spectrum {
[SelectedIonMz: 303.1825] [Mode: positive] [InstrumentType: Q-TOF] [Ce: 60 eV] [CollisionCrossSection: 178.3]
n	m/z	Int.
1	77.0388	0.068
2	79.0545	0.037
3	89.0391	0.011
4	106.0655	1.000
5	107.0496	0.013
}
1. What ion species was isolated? [M+H]+
2. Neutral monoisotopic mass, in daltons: 302.1743
3. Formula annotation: C16H22N4O2
4. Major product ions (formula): 106.0655 C7H8N+, 79.0545 C6H7+, 77.0388 C6H5+
5. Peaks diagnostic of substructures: 77.0388 = phenyl
6. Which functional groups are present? amide; benzene ring
7. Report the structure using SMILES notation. c1cc(CNc2nnc(CC(C)(C)C)o2)ccc1NC(C)=O
8. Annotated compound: N-[4-({[5-(2,2-dimethylpropyl)-1,3,4-oxadiazol-2-yl]amino}methyl)phenyl]acetamide
